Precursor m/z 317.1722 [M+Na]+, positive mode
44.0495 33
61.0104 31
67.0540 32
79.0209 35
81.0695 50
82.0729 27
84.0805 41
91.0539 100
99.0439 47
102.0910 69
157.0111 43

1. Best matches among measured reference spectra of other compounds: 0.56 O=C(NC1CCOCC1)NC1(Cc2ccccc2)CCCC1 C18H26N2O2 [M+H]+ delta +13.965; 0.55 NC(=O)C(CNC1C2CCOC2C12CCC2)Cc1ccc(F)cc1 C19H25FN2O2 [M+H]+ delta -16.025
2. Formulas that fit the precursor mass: C15H28F2OS (+0.3 ppm), C17H26O4 (-0.4 ppm), C18H27FS (+4.2 ppm), C14H27FO5 (-4.3 ppm), C18H22N4 (-5.0 ppm); 10 CHNOPSFCl formulas within 5 ppm
3. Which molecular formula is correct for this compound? C17H26O4
4. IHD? 5
5. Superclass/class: Organic oxygen compounds > Organooxygen compounds > Carbonyl compounds
6. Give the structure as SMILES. CCC(C)C=C(C)C=CC(=O)C1CCC(O)C(C)(O)C1=O
7. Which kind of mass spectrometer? Orbitrap ID-X
8. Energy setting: NCE 60
